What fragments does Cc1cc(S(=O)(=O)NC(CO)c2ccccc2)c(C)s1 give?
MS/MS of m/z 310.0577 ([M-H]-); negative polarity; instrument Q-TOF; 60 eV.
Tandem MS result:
**strong** 111.0274 [C6H7S-]
**medium** 96.0037 [C5H4S-] / 109.0110 [C6H5S-]
Collision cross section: 166.0
